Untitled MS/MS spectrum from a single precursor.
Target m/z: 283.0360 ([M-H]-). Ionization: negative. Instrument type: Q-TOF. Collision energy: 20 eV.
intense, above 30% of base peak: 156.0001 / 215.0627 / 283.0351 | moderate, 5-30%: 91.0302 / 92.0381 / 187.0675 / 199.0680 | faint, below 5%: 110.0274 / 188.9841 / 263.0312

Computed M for [M-H]-: 283.0360 + 1.0073 = 284.0433
Accurate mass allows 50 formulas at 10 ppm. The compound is C12H10F2N2O2S (+0.6 ppm, 8 rings plus double bonds).
Fragment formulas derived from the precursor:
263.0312 C12H8FN2O2S-, loss of hydrogen fluoride (FH)
156.0001 C5H4N2O2S-, loss of C7H5F2
92.0381 C5H4N2-, loss of C7H5F2O2S
91.0302 C5H3N2-, loss of C7H6F2O2S
Matched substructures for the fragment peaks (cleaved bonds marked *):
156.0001 *S(=O)(=O)Nc1ccccn1
92.0381 *Nc1ccccn1
91.0302 *Nc1ccccn1
Hence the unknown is O=S(=O)(Cc1ccc(F)cc1F)Nc1ccccn1, corresponding to C12H10F2N2O2S.
